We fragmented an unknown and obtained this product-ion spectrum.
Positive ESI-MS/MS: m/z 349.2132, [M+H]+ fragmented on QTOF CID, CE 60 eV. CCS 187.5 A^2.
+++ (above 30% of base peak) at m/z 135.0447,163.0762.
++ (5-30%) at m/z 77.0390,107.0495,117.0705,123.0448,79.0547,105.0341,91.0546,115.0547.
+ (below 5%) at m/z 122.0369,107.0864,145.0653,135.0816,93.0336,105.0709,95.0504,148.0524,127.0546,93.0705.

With [M+H]+ as the ion type, we get M = 349.2132 - 1.0073 = 348.2059.
31 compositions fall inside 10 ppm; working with C19H28N2O4 (+2.9 ppm; RDBE 7).
Can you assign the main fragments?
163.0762 C10H11O2+, loss of C9H18N2O2
135.0447 C8H7O2+, loss of C11H22N2O2
123.0448 C7H7O2+, loss of C12H22N2O2
117.0705 C9H9+, loss of C10H20N2O4
107.0495 C7H7O+, loss of C12H22N2O3
105.0341 C7H5O+, loss of C12H24N2O3
91.0546 C7H7+, loss of C12H22N2O4; benzyl/tropylium
79.0547 C6H7+, loss of C13H22N2O4
77.0390 C6H5+, loss of C13H24N2O4; phenyl
Rough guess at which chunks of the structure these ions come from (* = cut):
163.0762 *Cc1cccc2c1OCCCO2
In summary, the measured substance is CC(C)(NCc1cccc2c1OCCCO2)C(=O)N1CCC(O)CC1, of composition C19H28N2O4.
